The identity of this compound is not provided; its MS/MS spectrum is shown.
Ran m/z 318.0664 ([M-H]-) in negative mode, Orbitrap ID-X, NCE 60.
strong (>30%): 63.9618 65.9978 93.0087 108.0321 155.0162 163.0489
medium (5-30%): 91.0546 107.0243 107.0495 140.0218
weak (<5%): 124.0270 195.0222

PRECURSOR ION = C13H12N5O3S-
FORMULA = C13H13N5O3S
RDBE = 10
GROUPS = aniline nitrogen; sulfonamide; benzene ring; pyrimidine
SMILES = Cc1ccc(S(=O)(=O)Nc2nc3nc(C)cc(=O)n3[nH]2)cc1
